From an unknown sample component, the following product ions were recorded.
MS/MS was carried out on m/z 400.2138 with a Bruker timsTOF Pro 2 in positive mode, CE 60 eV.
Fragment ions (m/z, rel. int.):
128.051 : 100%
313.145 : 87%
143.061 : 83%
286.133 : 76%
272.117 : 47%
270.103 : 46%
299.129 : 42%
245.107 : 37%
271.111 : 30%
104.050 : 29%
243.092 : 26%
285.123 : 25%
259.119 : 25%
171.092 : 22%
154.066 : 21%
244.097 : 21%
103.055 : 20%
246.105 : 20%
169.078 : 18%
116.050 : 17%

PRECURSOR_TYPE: [M+H]+. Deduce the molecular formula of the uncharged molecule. C24H25N5O. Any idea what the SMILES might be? OCCN1CCN(c2cc(-c3ccccc3)nc3c(-c4ccccc4)cnn23)CC1.
